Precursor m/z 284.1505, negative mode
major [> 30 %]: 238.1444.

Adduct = [M+HCOO]-
Formula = C13H21NO3
Fragments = 238.1444 C13H20NO3-
Smiles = C(=O)(NC1CCC(C(=O)O)CC1)C1CCCC1
Instrument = Orbitrap ID-X
Collision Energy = NCE 20%
